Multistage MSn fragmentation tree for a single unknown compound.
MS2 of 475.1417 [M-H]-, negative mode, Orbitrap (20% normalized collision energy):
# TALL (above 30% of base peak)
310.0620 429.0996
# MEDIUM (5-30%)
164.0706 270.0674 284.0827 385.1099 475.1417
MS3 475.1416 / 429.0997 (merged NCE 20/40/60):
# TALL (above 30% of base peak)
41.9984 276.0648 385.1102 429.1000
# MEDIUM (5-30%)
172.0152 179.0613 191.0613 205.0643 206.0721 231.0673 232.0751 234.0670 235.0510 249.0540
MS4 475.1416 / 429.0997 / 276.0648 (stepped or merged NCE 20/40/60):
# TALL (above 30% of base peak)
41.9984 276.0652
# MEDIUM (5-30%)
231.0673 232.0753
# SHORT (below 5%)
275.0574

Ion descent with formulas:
C25H20FN4O5-, minus C2H6O gives C23H14FN4O4-, minus C8H6FO2 gives C15H8N4O2-
Question: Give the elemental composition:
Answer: C25H21FN4O5
Question: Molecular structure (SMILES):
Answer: c1(Cn2c(=O)c3ncccc3n(CC(=O)Nc3ccccc3C(=O)OCC)c2=O)ccc(F)cc1
